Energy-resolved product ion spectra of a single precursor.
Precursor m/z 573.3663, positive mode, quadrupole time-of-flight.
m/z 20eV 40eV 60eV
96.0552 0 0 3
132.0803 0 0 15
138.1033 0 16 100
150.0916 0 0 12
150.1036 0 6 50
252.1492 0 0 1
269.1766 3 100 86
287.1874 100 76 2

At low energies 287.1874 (C16H23N4O+) dominates the spectrum; 138.1033 (C7H12N3+) does so at high energies.
Q: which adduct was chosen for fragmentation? [2M+H]+. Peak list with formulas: 287.1874 C16H23N4O+; 269.1766 C16H21N4+; 150.1036 C8H12N3+; 150.0916 C9H12NO+; 138.1033 C7H12N3+; 132.0803 C9H10N+. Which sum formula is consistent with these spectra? C16H22N4O. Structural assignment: Cc1ccc(CO)cc1NCc1nnc2n1CCCCC2.
